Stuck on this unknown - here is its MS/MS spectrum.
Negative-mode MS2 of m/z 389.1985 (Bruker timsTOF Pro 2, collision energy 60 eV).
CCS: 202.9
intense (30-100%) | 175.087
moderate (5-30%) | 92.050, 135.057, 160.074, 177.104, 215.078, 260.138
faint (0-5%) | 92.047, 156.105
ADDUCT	[M-H]-
PRECURSOR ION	C23H25N4O2-
FRAGMENTS	177.104 C10H13N2O-, 175.087 C10H11N2O-, 135.057 C7H7N2O-, 92.050 C6H6N-
FORMULA	C23H26N4O2
RDBE	13
SMILES	CCN(CC(=O)Nc1cccc(C(=O)NC2CC2)c1)Cc1ccc2[nH]ccc2c1
